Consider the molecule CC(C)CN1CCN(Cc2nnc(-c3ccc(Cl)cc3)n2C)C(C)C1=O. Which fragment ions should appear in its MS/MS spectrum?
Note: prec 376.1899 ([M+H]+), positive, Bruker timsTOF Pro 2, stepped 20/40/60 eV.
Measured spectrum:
155.155 100 C9H19N2+
183.150 76 C10H19N2O+
376.190 39 C19H27ClN5O+
98.097 15 C6H12N+
206.048 13 C10H9ClN3+
112.100 12 C6H12N2+
348.195 11 C18H27ClN5+
86.096 11 C5H12N+
112.112 8 C7H14N+
249.090 7 C12H14ClN4+
208.050 6
194.048 6 C9H9ClN3+
152.027 6
70.065 5 C4H8N+
84.081 4 C5H10N+
99.094 4
113.107 3 C6H13N2+
97.076 3 C5H9N2+
140.131 3 C8H16N2+
CCS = 196.2
